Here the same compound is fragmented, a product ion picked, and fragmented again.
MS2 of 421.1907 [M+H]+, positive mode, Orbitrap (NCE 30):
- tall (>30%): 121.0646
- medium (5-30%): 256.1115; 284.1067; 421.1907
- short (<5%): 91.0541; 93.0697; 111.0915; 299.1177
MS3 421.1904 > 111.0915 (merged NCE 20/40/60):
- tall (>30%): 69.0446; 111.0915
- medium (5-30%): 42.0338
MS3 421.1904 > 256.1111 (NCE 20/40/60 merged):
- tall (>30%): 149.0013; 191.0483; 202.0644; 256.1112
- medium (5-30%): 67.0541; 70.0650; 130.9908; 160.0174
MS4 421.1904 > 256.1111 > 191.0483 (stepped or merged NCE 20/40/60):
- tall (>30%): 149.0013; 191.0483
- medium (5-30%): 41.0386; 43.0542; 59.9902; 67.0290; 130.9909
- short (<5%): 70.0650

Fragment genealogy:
C20H29N4O4S+ -(C14H18N2O4S)-> C6H11N2+
C20H29N4O4S+ -(C9H11NO2)-> C11H18N3O2S+
Proposed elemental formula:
C20H28N4O4S
SMILES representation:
COc1ccccc1CNC(=O)C1CCN(S(=O)(=O)c2cn(C(C)C)cn2)CC1
What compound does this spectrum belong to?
N-[(2-METHOXYPHENYL)METHYL]-1-{[1-(PROPAN-2-YL)-1H-IMIDAZOL-4-YL]SULFONYL}PIPERIDINE-4-CARBOXAMIDE
